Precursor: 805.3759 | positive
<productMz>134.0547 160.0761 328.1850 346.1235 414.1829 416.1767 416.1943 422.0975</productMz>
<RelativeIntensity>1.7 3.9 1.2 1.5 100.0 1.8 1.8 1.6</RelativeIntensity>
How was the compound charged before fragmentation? [2M+Na]+
Neutral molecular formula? C20H29N3O3S
Best-matching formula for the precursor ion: C40H58N6NaO6S2+
Product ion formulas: 160.0761 C10H10NO+
Proposed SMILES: CN1CCc2ccc(C(=O)N3CCCC(S(=O)(=O)NC4CCCC4)C3)cc21
Instrument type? Bruker timsTOF Pro 2
Collision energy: 60 eV
Collision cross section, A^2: 279.9
